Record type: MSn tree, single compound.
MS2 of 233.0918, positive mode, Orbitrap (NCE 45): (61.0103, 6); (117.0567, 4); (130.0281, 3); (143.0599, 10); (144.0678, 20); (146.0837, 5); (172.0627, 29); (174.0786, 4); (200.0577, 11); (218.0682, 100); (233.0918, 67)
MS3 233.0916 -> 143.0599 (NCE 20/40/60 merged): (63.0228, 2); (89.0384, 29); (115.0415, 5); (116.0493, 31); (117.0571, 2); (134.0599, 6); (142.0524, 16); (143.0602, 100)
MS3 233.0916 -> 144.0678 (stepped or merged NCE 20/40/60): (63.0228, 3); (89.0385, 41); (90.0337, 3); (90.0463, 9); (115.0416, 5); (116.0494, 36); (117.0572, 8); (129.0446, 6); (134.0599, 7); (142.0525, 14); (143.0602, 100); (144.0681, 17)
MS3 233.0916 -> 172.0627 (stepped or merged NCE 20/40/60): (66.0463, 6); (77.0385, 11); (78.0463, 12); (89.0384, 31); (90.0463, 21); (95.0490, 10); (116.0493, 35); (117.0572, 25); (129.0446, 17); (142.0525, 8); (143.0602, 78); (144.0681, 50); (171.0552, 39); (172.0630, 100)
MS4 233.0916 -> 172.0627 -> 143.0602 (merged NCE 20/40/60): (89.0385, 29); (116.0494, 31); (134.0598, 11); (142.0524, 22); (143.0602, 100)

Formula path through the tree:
C12H13N2O3+ -(C3H6O3)-> C9H7N2+
C12H13N2O3+ -(C3H5O3)-> C9H8N2+
C12H13N2O3+ -(C2H5O2)-> C10H8N2O+ -(CHO)-> C9H7N2+
Question: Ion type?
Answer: [M+H]+
Question: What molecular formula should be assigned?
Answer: C12H12N2O3
Question: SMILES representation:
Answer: O=C(O)c1ccc2c(c1)NC(=O)C1CCCN21
